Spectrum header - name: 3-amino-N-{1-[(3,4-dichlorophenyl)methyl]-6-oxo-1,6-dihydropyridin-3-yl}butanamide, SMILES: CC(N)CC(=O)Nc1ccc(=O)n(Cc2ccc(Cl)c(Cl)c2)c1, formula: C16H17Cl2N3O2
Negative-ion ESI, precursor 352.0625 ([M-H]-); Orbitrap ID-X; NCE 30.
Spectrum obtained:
strong (>30%): 193.0851
medium (5-30%): 93.0454 108.0325 135.0196 135.0559 267.0092 352.0623
weak (<5%): 231.0325
